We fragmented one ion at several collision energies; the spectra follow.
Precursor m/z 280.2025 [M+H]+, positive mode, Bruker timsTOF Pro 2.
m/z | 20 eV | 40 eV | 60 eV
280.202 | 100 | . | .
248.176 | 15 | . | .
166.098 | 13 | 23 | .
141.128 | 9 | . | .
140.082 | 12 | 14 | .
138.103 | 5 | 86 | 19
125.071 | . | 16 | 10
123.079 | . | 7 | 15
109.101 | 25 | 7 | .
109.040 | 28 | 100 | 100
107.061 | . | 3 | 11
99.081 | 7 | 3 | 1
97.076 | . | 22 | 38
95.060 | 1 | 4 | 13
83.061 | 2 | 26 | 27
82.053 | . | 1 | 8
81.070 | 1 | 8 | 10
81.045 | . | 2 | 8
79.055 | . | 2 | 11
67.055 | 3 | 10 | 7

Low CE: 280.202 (C15H26N3O2+) most intense. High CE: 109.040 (C5H5N2O+) most intense.
Peak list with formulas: 248.176 C14H22N3O+, 166.098 C8H12N3O+, 140.082 C6H10N3O+, 138.103 C7H12N3+, 109.101 C8H13+, 109.040 C5H5N2O+, 83.061 C4H7N2+, 79.055 C6H7+
Give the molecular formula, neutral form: C15H25N3O2
Best-matching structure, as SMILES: CCC1(CC)C(OC)CC1N(C)C(=O)c1ccnn1C
